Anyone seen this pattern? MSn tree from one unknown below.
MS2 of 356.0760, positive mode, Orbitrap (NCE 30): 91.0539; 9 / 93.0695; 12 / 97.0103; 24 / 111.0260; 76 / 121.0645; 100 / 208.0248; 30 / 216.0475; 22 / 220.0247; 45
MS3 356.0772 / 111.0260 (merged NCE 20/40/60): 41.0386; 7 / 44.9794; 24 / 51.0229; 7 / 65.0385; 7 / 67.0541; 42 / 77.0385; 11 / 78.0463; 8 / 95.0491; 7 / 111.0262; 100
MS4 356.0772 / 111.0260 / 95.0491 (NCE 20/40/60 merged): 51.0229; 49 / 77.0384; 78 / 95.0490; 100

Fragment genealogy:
C19H18NO2S2+, minus C13H11NO2S gives C6H7S+
- Precursor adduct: [M+H-H2O]+
- So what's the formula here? C19H19NO3S2
- Which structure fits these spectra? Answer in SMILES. s1cccc1C(O)(CNC(=O)COc1ccccc1C)c1cccs1
